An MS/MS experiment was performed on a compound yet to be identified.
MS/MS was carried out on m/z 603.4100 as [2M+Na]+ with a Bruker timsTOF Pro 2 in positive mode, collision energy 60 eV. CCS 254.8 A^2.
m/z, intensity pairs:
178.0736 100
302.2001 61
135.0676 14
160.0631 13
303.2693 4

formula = C16H26N4O
smiles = CCCn1cc(NC(=O)N2CC3(CCC3)C2C(C)C)cn1
